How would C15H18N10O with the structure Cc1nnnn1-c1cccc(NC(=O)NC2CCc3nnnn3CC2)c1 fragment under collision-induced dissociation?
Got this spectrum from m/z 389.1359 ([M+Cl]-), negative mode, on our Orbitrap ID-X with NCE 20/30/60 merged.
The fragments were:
[131.049,97],[131.061,23] [C8H7N2-],[145.064,46],[146.072,27],[152.094,113] [C6H10N5-],[174.078,1000] [C8H8N5-],[178.073,24] [C7H8N5O-],[353.159,440] [C15H17N10O-],[389.136,37]
